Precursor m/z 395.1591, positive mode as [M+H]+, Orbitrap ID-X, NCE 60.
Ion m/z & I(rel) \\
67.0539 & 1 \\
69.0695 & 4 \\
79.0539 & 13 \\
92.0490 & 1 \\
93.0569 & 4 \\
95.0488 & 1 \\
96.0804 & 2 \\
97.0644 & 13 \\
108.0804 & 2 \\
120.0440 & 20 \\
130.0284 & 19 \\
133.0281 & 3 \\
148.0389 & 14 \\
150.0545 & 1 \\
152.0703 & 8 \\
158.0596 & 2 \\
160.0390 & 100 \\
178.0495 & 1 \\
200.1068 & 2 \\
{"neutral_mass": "394.1529", "precursor_ion": "C22H23N2O5+", "fragments": "160.0390 C9H6NO2+, 148.0389 C8H6NO2+, 130.0284 C8H4NO+, 120.0440 C7H6NO+, 79.0539 C6H7+", "formula": "C22H22N2O5", "rdbe": "13", "groups": "ester, amide, imide, methoxy, benzene ring", "smiles": "O=C(CCCCCN1C(=O)c2ccccc2C1=O)Nc1ccc(C(=O)OC)cc1"}
